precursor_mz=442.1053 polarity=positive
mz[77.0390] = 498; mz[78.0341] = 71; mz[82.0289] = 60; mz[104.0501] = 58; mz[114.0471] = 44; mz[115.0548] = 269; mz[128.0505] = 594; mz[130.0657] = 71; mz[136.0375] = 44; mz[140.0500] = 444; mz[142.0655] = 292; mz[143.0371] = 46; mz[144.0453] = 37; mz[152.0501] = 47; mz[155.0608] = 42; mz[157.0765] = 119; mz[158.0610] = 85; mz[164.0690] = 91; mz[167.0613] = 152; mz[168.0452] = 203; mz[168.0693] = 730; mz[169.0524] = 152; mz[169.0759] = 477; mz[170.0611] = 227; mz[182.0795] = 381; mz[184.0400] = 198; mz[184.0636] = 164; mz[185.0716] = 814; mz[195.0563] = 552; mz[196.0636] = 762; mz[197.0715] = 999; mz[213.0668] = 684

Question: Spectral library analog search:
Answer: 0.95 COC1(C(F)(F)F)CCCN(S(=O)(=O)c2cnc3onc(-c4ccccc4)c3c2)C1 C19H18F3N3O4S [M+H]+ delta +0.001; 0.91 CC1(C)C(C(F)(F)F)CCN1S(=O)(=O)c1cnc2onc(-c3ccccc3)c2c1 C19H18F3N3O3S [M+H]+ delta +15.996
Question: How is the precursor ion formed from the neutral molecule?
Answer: [M+H]+
Question: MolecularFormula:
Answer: C19H18F3N3O4S
Question: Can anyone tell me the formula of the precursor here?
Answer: C19H19F3N3O4S+
Question: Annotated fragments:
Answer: 184.0400 C6H9F3NS+; 182.0795 C7H11F3NO+; 169.0759 C11H9N2+; 164.0690 C7H9F3N+; 136.0375 C5H5F3N+; 115.0548 C6H8FO+; 77.0390 C6H5+
Question: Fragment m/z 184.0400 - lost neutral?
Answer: C13H10N2O4
Question: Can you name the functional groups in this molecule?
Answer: alcohol, sulfonamide, benzene ring, pyridine, piperidine, trifluoromethyl
Question: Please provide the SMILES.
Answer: O=S(=O)(c1cnc2onc(-c3ccccc3)c2c1)N1CCC(C(O)C(F)(F)F)CC1
Question: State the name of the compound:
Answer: 2,2,2-trifluoro-1-[1-({3-phenyl-[1,2]oxazolo[5,4-b]pyridin-5-yl}sulfonyl)piperidin-4-yl]ethan-1-ol
Question: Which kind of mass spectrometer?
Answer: Bruker timsTOF Pro 2
Question: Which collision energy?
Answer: 60 eV
Question: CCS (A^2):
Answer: 199.5
